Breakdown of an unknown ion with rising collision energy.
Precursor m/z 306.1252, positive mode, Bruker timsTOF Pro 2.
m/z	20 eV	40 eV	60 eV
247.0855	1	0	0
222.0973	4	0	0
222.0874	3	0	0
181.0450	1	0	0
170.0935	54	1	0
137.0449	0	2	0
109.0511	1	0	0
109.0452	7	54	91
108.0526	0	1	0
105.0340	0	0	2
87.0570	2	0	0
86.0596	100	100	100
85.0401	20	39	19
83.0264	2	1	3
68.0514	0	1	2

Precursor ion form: [M+H]+
Fragmentation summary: 109.0452 C7H6F+, 86.0596 C4H8NO+, 85.0401 C3H5N2O+
Provide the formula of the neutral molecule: C15H16FN3O3
Inferred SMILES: Cc1nnc(C2COCCN2C(=O)Cc2ccc(F)cc2)o1
